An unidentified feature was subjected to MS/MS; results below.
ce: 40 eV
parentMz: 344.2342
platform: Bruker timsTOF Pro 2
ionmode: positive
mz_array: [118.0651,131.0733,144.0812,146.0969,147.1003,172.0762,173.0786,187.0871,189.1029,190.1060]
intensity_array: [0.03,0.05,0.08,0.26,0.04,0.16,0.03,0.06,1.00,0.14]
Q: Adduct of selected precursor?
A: [M+H]+
Q: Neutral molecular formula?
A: C20H29N3O2
Q: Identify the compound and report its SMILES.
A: CC1CCC(N(C)C(=O)CN2CCCc3c(C(N)=O)cccc32)CC1
